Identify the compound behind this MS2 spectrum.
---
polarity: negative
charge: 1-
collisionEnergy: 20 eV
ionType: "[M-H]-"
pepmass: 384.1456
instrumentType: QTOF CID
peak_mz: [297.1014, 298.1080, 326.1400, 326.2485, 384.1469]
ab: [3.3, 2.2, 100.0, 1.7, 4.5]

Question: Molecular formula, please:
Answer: C21H23NO6
Question: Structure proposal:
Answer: CCOc1cc(C(=O)NC2CCCOc3ccccc32)ccc1OCC(=O)O
